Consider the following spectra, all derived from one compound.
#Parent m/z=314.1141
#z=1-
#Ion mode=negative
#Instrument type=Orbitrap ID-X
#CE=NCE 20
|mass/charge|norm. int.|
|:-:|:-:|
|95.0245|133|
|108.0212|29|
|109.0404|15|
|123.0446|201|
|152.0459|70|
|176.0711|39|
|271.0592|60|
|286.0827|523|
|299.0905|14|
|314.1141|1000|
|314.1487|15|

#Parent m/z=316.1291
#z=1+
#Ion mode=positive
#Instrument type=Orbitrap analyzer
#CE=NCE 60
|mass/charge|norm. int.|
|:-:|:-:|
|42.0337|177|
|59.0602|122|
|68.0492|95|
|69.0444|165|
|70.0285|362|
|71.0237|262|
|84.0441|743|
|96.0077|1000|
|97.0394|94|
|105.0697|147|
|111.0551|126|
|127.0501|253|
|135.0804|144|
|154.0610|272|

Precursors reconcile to 315.1214 from 314.1141 as [M-H]-; 315.1218 from 316.1291 as [M+H]+.
Provide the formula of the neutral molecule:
C16H17N3O4
Fragment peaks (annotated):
from the [M-H]- precursor, 286.0827 C14H12N3O4-, 271.0592 C13H9N3O4-, 152.0459 C6H6N3O2-, 123.0446 C7H7O2-, 95.0245 C4H3N2O-
Tentative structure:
COc1ccc2c(c1)C(NC(=O)c1cnc(OC)nc1)CCO2
Annotated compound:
2-methoxy-N-[(4S)-6-methoxy-3,4-dihydro-2H-1-benzopyran-4-yl]pyrimidine-5-carboxamide
